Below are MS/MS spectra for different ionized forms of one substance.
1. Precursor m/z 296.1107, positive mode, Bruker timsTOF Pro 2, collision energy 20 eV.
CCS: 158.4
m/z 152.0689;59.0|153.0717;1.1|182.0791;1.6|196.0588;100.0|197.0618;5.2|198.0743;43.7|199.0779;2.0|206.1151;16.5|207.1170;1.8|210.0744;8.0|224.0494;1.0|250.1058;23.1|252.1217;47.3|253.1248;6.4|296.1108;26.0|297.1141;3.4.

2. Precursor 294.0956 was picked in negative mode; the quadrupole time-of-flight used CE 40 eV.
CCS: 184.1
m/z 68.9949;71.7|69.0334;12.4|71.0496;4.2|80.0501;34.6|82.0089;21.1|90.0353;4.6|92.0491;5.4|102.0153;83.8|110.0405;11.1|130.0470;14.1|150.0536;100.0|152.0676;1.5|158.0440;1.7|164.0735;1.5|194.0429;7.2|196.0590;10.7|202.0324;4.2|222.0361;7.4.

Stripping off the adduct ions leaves 295.1034 from 296.1107 as [M+H]+; 295.1029 from 294.0956 as [M-H]-.
Candidate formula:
C12H16F3NO4
Interpreted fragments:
from the [M-H]- precursor, 150.0536 C6H7F3N-; 130.0470 C6H6F2N-; 102.0153 C4H2F2N-; 80.0501 C5H6N-; 68.9949 CF3-
Structure, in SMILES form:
O=C(O)C1CC(C(F)(F)F)CCN1C(=O)OCC1CC1
